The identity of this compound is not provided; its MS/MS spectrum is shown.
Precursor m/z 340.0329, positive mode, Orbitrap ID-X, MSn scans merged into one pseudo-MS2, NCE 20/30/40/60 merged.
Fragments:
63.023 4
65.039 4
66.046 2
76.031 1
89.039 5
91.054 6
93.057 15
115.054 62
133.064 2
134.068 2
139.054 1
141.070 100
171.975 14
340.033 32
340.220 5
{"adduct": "[M+H]+", "fragments": "171.975 C6H7BrN+; 141.070 C11H9+; 93.057 C6H7N+; 91.054 C7H7+", "diagnostic_ions": "91.054 = benzyl/tropylium", "formula": "C18H14BrNO", "rdbe": "12", "groups": "amide, benzene ring, aryl bromide", "smiles": "O=C(Cc1ccc2ccccc2c1)Nc1cccc(Br)c1", "name": "N-(3-bromophenyl)-2-(2-naphthyl)acetamide"}
